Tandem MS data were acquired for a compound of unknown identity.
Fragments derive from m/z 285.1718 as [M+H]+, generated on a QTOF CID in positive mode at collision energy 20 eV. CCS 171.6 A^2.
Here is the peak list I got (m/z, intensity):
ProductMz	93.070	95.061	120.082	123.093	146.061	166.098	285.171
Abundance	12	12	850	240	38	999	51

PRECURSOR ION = C16H21N4O+
FRAGMENTS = 166.098 C8H12N3O+, 123.093 C7H11N2+, 120.082 C8H10N+
FORMULA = C16H20N4O
RDBE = 9
SMILES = Cc1cc(CC(C)NC(=O)N2Cc3ccccc3C2)n[nH]1
NAME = N-[1-(5-methyl-1H-pyrazol-3-yl)propan-2-yl]-2,3-dihydro-1H-isoindole-2-carboxamide
